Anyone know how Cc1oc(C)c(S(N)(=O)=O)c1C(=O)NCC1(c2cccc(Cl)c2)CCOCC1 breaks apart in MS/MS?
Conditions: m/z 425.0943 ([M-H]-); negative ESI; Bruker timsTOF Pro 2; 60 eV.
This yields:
abundant (over 30%): 79.9822
less abundant (5 to 30%): 93.0350; 78.9743; 77.9660; 63.9632; 61.9716
low abundance (up to 5%): 174.0216
CCS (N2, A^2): 195.2
